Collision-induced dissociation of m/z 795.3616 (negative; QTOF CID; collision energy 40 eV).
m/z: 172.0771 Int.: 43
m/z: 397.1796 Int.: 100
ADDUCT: [2M-H]-
FORMULA: C22H26N2O5
FRAGMENTS: 172.0771 C11H10NO-
SMILES: CCc1ccc(-c2cc(C(=O)N3CC4(CCOCC4)CC3CC(=O)O)no2)cc1
